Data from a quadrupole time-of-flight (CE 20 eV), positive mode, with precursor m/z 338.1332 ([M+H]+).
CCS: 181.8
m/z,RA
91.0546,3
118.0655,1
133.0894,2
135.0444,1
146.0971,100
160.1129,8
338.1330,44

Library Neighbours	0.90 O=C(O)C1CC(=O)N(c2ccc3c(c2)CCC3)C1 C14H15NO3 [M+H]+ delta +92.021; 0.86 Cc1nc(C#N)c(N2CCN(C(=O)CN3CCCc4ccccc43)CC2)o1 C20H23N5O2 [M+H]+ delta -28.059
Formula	C19H19N3OS
Precursor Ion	C19H20N3OS+
Fragments	146.0971 C10H12N+
Diagnostic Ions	91.0546 = benzyl/tropylium
Smiles	CC1Cc2ccccc2N1CC(=O)Nc1sc2c(c1C#N)CCC2
